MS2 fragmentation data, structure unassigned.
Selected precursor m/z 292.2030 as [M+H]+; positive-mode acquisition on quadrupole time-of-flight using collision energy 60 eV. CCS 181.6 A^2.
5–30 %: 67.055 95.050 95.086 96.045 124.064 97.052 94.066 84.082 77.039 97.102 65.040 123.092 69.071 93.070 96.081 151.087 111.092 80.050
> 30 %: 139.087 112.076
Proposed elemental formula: C16H25N3O2
Any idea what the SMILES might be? CC1CCC(NC(=O)Cn2cnc(C(C)C)cc2=O)CC1
Identify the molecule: N-(4-methylcyclohexyl)-2-[6-oxo-4-(propan-2-yl)-1,6-dihydropyrimidin-1-yl]acetamide
